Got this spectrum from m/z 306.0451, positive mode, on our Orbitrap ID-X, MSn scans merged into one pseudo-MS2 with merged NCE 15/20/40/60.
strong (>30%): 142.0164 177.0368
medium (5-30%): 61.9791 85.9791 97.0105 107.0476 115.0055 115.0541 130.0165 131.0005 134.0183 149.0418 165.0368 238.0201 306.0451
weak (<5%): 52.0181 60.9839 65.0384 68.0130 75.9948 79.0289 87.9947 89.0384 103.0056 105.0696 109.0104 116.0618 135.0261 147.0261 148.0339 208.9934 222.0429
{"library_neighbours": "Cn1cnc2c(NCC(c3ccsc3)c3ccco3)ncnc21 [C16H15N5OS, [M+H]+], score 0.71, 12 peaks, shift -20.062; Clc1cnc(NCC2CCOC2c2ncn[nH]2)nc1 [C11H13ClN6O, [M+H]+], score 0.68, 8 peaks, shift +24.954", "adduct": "[M+H]+", "formula": "C14H12ClN3OS", "rdbe": "10", "smiles": "Clc1cnc(NCC(c2ccsc2)c2ccco2)nc1"}
